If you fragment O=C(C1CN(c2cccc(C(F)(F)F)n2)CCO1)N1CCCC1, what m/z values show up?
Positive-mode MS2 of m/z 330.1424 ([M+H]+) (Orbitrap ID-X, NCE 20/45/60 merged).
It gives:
strong (>30%): 231.074 330.142
medium (5-30%): 72.081 175.048 189.063 203.079
weak (<5%): 68.049 169.057 173.052 187.048 202.071 211.068 213.064 217.058
